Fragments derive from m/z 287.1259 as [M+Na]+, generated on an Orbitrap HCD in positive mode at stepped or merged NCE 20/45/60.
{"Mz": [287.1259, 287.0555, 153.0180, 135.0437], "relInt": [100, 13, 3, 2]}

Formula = C15H20O4
Rdbe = 6
Np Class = Terpenoids / Sesquiterpenoids / Secogermacrane sesquiterpenoids
Smiles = C=C1C(=O)OCC1CC=C(C)CC1CC(C)C(=O)O1
Name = (4R)-3-methylidene-4-[(E)-3-methyl-4-(4-methyl-5-oxooxolan-2-yl)but-2-enyl]oxolan-2-one
Main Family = Asteraceae
